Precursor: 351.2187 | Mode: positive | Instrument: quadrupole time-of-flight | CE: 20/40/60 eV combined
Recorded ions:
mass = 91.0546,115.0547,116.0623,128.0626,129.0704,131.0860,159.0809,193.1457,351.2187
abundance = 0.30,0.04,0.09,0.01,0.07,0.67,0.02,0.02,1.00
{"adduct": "[M+H]+", "formula": "C21H26N4O", "name": "1-[1-(2-methylphenyl)cyclopropanecarbonyl]-4-(6-methylpyridazin-3-yl)-1,4-diazepane", "smiles": "Cc1ccc(N2CCCN(C(=O)C3(c4ccccc4C)CC3)CC2)nn1"}
